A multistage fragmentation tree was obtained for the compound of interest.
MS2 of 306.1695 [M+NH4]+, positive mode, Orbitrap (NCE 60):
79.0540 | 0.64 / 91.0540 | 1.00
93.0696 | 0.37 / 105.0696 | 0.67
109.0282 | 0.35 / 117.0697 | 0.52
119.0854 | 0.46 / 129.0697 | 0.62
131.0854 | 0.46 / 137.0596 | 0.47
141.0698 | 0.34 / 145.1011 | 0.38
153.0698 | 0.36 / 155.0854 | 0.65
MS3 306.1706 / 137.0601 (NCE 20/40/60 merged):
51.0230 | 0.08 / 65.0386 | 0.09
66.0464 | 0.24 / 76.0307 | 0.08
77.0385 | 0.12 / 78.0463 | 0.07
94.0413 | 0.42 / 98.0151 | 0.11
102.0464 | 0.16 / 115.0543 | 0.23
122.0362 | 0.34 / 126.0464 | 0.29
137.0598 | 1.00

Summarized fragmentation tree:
C17H24NO4+, minus C9H15NO2 gives C8H9O2+
1. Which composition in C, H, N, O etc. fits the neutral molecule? C17H20O4
2. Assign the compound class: Lipids and lipid-like molecules > Prenol lipids > Terpene lactones
3. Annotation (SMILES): C1C(OC(C)=O)C(=C)C2C1C(=C)CCC1C(=C)C(=O)OC12
4. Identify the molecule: Zaluzanin D
